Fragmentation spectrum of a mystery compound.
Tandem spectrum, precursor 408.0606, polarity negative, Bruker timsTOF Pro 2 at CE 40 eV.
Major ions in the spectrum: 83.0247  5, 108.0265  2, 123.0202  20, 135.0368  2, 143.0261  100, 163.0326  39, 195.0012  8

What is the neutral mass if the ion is [M-H]-? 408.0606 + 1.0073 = 409.0679 Da.
formula_candidates=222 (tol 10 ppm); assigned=C15H18ClF2N3O4S; error=+1.0 ppm; rdbe=7
Sub-formulas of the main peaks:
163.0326 C5H5F2N2O2-, loss of C10H12ClNO2S
143.0261 C5H4FN2O2-, loss of C10H13ClFNO2S
123.0202 C5H3N2O2-, loss of C10H14ClF2NO2S
83.0247 C3H3N2O-, loss of C12H14ClF2NO3S
Solution: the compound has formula C15H18ClF2N3O4S and SMILES O=C(CNC(=O)c1cc(S(=O)(=O)N2CCCC2)ccc1Cl)NCC(F)F.
